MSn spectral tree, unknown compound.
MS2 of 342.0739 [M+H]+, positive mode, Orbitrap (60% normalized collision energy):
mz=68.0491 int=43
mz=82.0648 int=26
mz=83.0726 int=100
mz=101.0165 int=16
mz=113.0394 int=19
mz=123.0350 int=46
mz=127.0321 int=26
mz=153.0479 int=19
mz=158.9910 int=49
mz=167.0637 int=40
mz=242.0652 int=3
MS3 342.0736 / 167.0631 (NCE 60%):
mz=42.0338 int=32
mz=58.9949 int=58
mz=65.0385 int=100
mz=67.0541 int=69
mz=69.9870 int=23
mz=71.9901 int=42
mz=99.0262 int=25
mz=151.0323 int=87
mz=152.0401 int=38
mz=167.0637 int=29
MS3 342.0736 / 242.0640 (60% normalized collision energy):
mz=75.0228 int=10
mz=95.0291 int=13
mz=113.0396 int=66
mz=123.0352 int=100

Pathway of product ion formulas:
C14H17FN3O2S2+, minus C6H6FNO2S gives C8H11N2S+
C14H17FN3O2S2+, minus C3H4N2S gives C11H13FNO2S+
Formula	C14H16FN3O2S2
Smiles	Cc1nnc(C2CCCN(S(=O)(=O)c3ccc(F)cc3)C2)s1
